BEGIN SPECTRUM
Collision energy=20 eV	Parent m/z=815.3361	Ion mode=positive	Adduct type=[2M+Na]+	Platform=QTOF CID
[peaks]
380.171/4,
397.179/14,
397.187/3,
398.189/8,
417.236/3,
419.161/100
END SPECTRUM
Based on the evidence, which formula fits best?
C19H28N2O5S
